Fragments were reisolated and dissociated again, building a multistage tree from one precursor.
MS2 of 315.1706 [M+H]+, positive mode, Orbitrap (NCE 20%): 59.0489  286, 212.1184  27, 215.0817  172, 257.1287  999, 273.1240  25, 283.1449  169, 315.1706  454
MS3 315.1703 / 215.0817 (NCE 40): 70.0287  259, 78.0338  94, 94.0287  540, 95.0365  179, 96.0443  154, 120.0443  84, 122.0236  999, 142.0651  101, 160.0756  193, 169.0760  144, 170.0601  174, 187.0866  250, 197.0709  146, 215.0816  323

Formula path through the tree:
C18H23N2O3+, minus C6H12O gives C12H11N2O2+
FORMULA: C18H22N2O3
SMILES: COCCOc1cc(C(=O)Nc2ccccc2C(C)C)ccn1
